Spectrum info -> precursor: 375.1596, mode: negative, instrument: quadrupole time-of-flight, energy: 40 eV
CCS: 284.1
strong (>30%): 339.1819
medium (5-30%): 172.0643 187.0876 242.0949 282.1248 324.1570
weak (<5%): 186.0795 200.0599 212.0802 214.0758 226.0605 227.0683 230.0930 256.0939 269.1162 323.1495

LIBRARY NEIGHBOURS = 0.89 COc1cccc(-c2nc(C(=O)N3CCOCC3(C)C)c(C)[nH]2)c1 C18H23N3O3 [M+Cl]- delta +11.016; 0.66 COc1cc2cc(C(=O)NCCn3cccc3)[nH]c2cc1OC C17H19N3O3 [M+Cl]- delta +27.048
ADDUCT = [M+Cl]-
CANDIDATE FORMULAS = C19H24N4O2 (+0.8 ppm), C16H33FO2S2 (-1.2 ppm), C14H24F4N4O (+4.6 ppm), C13H26F2N4O4 (-5.9 ppm), C13H29ClN4O4 (+7.2 ppm); 38 CHNOPSFCl formulas within 10 ppm
FORMULA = C19H24N4O2
FRAGMENTS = 339.1819 C19H23N4O2-; 324.1570 C18H20N4O2-; 282.1248 C16H16N3O2-; 187.0876 C11H11N2O-
NEUTRAL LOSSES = ClH (hydrogen chloride) to 339.1819
NAME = N-{6-azaspiro[2.5]octan-1-yl}-2-(3-methoxyphenyl)-5-methyl-1H-imidazole-4-carboxamide
SMILES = COc1cccc(-c2nc(C(=O)NC3CC34CCNCC4)c(C)[nH]2)c1
